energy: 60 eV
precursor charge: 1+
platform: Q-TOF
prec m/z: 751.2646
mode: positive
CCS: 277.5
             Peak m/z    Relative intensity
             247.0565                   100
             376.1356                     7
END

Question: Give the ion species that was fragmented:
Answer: [2M+H]+
Question: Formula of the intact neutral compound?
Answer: C20H19F2NO4
Question: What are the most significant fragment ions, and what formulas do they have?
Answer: 376.1356 C20H20F2NO4+, 247.0565 C14H9F2O2+
Question: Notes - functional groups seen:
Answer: carboxylic acid; amide; methoxy; benzene ring; piperidine; aryl fluoride
Question: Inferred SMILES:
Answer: COc1ccc(-c2ccc(C(=O)N3CCC(C(=O)O)CC3)c(F)c2)c(F)c1
